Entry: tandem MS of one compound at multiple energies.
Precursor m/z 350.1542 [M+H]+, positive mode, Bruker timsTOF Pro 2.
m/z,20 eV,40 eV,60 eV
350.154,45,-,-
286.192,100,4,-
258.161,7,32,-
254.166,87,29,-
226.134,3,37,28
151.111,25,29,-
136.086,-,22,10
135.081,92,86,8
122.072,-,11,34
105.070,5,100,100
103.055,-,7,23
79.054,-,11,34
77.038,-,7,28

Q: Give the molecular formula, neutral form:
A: C17H23N3O3S
Q: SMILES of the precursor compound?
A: COc1ccc(C)cc1CS(=O)(=O)Cc1nnc(C2CCC2)n1C
Q: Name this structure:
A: 3-cyclobutyl-5-{[(2-methoxy-5-methylphenyl)methanesulfonyl]methyl}-4-methyl-4H-1,2,4-triazole
